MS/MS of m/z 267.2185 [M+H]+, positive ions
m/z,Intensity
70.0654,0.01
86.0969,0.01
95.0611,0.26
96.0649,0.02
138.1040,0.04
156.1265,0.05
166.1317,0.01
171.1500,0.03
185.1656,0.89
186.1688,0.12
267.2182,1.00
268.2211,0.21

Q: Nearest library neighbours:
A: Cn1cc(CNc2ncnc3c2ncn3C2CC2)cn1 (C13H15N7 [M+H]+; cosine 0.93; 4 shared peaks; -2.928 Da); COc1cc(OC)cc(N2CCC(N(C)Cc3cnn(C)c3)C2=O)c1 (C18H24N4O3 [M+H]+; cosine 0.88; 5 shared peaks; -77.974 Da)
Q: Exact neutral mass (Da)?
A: 266.2107
Q: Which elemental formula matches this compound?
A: C14H26N4O
Q: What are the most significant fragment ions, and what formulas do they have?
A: 185.1656 C10H21N2O+, 156.1265 C8H16N2O+, 95.0611 C5H7N2+
Q: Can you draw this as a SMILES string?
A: N1(Cc2nccn2C)CCN(CC(C)O)C(CC)C1
Q: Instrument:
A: Bruker timsTOF Pro 2
Q: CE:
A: 20 eV
Q: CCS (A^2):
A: 158.9
